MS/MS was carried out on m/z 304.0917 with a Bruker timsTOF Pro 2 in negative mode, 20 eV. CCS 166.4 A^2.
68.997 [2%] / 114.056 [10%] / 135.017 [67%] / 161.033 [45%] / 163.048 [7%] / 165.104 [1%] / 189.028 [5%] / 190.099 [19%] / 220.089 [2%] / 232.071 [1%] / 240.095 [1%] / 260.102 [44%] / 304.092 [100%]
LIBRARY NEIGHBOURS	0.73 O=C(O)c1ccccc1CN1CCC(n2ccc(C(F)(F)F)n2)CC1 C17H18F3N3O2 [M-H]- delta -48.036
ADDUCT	[M-H]-
NEUTRAL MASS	305.0987
CANDIDATE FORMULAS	C12H14F3N3O3 (+0.8 ppm), C18H15N3S (+1.0 ppm), C12H17F2N3O2S (-6.5 ppm); 42 CHNOPSFCl formulas within 10 ppm
FORMULA	C12H14F3N3O3
RDBE	6
GROUPS	carboxylic acid, amide, pyrrolidine, pyrazole, trifluoromethyl
SMILES	CC(C(=O)N1CCCC1C(=O)O)n1ccc(C(F)(F)F)n1
NAME	1-{2-[3-(trifluoromethyl)-1H-pyrazol-1-yl]propanoyl}pyrrolidine-2-carboxylic acid
